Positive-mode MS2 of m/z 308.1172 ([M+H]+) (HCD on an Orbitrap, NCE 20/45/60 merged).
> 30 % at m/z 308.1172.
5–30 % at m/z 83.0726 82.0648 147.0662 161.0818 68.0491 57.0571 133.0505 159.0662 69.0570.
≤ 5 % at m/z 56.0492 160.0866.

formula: C13H17N5O2S
name: 3-[4-(cyclopropanesulfonyl)-1,4-diazepan-1-yl]pyrazine-2-carbonitrile
smiles: N#Cc1nccnc1N1CCCN(S(=O)(=O)C2CC2)CC1
